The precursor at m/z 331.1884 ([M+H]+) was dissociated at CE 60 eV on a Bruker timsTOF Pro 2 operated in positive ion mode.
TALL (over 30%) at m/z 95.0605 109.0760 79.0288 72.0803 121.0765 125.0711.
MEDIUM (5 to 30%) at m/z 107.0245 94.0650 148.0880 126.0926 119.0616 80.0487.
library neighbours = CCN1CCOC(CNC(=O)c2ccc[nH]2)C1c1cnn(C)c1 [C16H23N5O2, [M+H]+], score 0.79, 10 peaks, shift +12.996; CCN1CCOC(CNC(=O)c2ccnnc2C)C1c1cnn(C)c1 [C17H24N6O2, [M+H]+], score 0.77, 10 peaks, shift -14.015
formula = C16H22N6O2
smiles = CCN1CCOC(CNC(=O)c2cnccn2)C1c1cnn(C)c1
